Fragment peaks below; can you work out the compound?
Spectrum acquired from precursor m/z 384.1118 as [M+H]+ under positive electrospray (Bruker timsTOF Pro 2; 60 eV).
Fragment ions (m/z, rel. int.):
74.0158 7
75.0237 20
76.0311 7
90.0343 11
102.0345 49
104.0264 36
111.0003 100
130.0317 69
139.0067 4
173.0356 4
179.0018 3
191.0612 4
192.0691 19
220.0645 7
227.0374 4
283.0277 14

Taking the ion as [M+H]+, the neutral mass is 384.1118 - 1.0073 = 383.1045 Da.
How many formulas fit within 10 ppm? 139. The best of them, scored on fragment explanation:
C17H21NO7S +1.7 ppm, 100%
C20H18ClN3O3 +2.2 ppm, 100%
C19H18N3O4P +2.7 ppm, 100%
Explained-intensity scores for C20H18ClN3O3 and C17H21NO7S are indistinguishable; the molecular formula is C20H18ClN3O3 (+2.2 ppm, RDBE 13).
Assigned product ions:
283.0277 C15H8ClN2O2+, loss of C5H11NO
192.0691 C13H8N2+, loss of C7H11ClNO3
191.0612 C13H7N2+, loss of C7H12ClNO3
111.0003 C6H4Cl+, loss of C14H15N3O3
102.0345 C7H4N+, loss of C13H15ClN2O3
90.0343 C6H4N+, loss of C14H15ClN2O3
76.0311 C6H4+, loss of C14H15ClN3O3
75.0237 C6H3+, loss of C14H16ClN3O3
74.0158 C6H2+, loss of C14H17ClN3O3
Portions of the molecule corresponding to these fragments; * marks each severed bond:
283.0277 *C(=O)c1ccccc1-c1nc(-c2cccc(Cl)c2)no1
111.0003 *c1cccc(Cl)c1
Verdict: CC1(O)CCN(C(=O)c2ccccc2-c2nc(-c3cccc(Cl)c3)no2)C1 (formula C20H18ClN3O3).
